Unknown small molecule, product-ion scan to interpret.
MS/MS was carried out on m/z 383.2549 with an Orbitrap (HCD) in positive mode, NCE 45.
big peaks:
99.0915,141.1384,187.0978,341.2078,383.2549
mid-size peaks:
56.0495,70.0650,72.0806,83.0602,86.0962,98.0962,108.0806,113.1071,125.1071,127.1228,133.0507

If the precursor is [M+H]+, then M = 383.2549 - 1.0073 = 382.2476 Da.
We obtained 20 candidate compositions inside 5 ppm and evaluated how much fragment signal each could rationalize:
C21H38N2S2 0.0 ppm, 80%
C13H34N8O3S +0.4 ppm, 78%
C21H30N6O -1.3 ppm, 100%
C18H31FN6O2 -4.3 ppm, 80%
Anyone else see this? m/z 187.0978 fits C10H11N4+ from C21H30N6O but nothing from C21H38N2S2.
C21H30N6O explains the most fragment signal, so it is taken as the formula (-1.3 ppm, 10 rings plus double bonds).
Annotated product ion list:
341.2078 C18H25N6O+, loss of propene (C3H6)
187.0978 C10H11N4+, loss of C11H20N2O
141.1384 C8H17N2+, loss of C13H14N4O
133.0507 C6H5N4+, loss of C15H26N2O
99.0915 C5H11N2+, loss of C16H20N4O
98.0962 C6H12N+, loss of C15H19N5O
70.0650 C4H8N+, loss of C17H23N5O
Fragment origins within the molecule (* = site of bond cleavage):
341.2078 *N1CCN(CC#CCOC2CCN(c3nccnc3C#N)CC2)CC1
187.0978 *C1CCN(c2nccnc2C#N)CC1
141.1384 *CN1CCN(C(C)C)CC1
99.0915 *CN1CCN(*)CC1
The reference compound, CC(C)N1CCN(CC#CCOC2CCN(c3nccnc3C#N)CC2)CC1, has the formula C21H30N6O.
